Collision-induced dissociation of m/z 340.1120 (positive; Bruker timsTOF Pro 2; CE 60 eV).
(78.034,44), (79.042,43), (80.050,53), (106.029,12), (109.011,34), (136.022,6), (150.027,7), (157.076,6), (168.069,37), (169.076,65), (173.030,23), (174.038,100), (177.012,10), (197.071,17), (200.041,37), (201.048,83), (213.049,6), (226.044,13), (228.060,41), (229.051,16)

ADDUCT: [M+H]+
CANDIDATE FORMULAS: C11H17N9S2 (-0.3 ppm), C18H17N3O2S (+1.7 ppm), C13H23FNO4PS (-6.5 ppm); 72 CHNOPSFCl formulas within 10 ppm
FORMULA: C18H17N3O2S
FRAGMENTS: 228.060 C12H10N3S+; 201.048 C11H9N2S+; 200.041 C11H8N2S+; 174.038 C10H8NS+; 169.076 C11H9N2+; 80.050 C5H6N+; 79.042 C5H5N+; 78.034 C5H4N+
SMILES: C1(CN(C(=O)c2ccncc2)c2nc3ccccc3s2)CCCO1
